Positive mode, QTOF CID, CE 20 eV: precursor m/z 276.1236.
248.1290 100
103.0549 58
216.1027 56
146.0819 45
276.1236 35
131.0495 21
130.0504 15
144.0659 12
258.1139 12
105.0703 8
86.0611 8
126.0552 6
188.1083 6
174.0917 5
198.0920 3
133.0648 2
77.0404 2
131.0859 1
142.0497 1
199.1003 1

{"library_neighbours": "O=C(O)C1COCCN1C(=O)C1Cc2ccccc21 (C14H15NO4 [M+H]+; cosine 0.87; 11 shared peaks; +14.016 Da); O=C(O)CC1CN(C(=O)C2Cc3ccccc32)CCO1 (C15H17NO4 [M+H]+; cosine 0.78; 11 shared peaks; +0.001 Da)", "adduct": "[M+H]+", "candidate_formulas": "C7H19ClFN5O3 (+1.0 ppm), C15H17NO4 (+2.1 ppm), C10H17F4NO3 (+6.8 ppm), C15H18ClN3 (-9.5 ppm); 18 CHNOPSFCl formulas within 10 ppm", "formula": "C15H17NO4", "fragments": "248.1290 C14H18NO3+, 216.1027 C13H14NO2+, 146.0819 C6H12NO3+, 131.0495 C9H7O+, 103.0549 C8H7+", "neutral_losses": "CO (carbon monoxide) to 248.1290; C2H4O2 (acetic acid) to 216.1027", "smiles": "O=C(O)CC1COCCN1C(=O)C1Cc2ccccc21"}
